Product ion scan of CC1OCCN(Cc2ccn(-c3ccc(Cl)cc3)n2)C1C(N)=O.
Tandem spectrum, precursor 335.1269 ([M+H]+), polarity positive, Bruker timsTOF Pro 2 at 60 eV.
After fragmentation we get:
74.016: 3%
75.024: 9%
84.045: 3%
101.040: 6%
102.047: 9%
111.001: 71%
116.050: 5%
123.000: 6%
124.007: 3%
128.050: 29%
129.058: 71%
138.011: 24%
139.006: 4%
150.011: 49%
151.019: 62%
155.061: 66%
156.069: 80%
162.011: 6%
164.027: 33%
191.038: 100%
